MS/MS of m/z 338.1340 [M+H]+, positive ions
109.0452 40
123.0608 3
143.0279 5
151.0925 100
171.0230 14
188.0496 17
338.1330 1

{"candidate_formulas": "C16H17F6N (+0.6 ppm), C10H19F4N3O5 (+1.9 ppm), C16H20FN3O2S (+2.1 ppm), C16H15N7O2 (-5.9 ppm), C12H24Cl2F3N3 (-9.5 ppm); 59 CHNOPSFCl formulas within 10 ppm", "formula": "C16H20FN3O2S", "smiles": "Cc1noc(CSCC(=O)NC(c2ccc(F)cc2)C(C)C)n1", "instrument": "Bruker timsTOF Pro 2", "collision_energy": "20 eV", "ccs": "179.7"}
